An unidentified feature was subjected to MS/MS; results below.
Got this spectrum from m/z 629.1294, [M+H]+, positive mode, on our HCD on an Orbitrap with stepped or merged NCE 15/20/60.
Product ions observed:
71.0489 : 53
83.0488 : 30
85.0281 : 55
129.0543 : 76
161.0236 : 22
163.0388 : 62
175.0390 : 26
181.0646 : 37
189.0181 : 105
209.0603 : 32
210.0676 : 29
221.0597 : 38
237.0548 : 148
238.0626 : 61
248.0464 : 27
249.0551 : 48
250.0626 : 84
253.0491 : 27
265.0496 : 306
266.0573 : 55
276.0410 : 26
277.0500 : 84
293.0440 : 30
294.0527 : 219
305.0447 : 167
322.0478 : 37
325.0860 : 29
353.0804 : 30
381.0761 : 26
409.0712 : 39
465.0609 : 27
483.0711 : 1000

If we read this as [M+H]+, the neutral should be 629.1294 - 1.0073 = 628.1221 Da.
A 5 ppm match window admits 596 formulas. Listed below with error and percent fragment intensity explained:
C29H21ClN8O7 -0.1 ppm, 100%
C28H21N8O8P +0.2 ppm, 100%
C33H24O13 +0.7 ppm, 100%
Tie-break: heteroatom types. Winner C33H24O13 (+0.7 ppm, RDBE 22); runner-up C29H21ClN8O7 needs more element kinds.
Product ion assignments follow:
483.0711 C27H15O9+, loss of an anhydro-deoxyhexose (C6H10O4)
305.0447 C18H9O5+, loss of C15H16O8
294.0527 C17H10O5+, loss of C16H15O8
277.0500 C17H9O4+, loss of C16H16O9
189.0181 C10H5O4+, loss of C23H20O9
Rough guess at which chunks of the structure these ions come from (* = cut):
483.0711 *Oc1ccc2ccc(=O)oc2c1-c1c(O)ccc2cc(Oc3ccc4ccc(=O)oc4c3)c(=O)oc12
The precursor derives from Edgeworoside A (C33H24O13), SMILES CC1OC(Oc2ccc3ccc(=O)oc3c2-c2c(O)ccc3cc(Oc4ccc5ccc(=O)oc5c4)c(=O)oc23)C(O)C(O)C1O.
Which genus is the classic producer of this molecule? Edgeworthia
